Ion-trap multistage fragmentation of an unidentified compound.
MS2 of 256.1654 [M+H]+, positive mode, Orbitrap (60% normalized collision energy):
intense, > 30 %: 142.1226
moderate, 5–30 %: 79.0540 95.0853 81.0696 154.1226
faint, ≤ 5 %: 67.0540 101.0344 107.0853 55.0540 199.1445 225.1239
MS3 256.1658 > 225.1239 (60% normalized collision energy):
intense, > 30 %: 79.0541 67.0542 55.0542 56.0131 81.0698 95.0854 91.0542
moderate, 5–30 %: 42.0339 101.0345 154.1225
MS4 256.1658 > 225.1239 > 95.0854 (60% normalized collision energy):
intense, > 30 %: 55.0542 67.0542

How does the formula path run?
C12H22N3O3+ -(CH5N)-> C11H17N2O3+ -(C4H6N2O3)-> C7H11+
FORMULA	C12H21N3O3
SMILES	CNC(=O)NCC(=O)N1CCC2(CCOCC2)C1
